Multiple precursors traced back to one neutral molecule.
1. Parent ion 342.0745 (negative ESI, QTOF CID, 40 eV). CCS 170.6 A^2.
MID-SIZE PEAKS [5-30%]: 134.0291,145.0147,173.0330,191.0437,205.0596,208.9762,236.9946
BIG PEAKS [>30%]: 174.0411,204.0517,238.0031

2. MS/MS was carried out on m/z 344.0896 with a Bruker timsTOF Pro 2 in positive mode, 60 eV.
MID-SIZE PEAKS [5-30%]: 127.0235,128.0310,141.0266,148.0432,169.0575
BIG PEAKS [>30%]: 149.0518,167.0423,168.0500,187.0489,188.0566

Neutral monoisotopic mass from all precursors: 343.0818 from 342.0745 as [M-H]-, 343.0823 from 344.0896 as [M+H]+.
Question: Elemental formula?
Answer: C11H16F3N3O4S
Question: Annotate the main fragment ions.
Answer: from the [M-H]- precursor, 238.0031 C7H5F3N2O2S-, 236.9946 C7H4F3N2O2S-, 208.9762 C6H2F3NO2S-, 205.0596 C8H8F3N2O-, 173.0330 C7H4F3N2-
Question: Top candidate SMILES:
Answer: CN(CCO)S(=O)(=O)c1cnc(NCCO)c(C(F)(F)F)c1
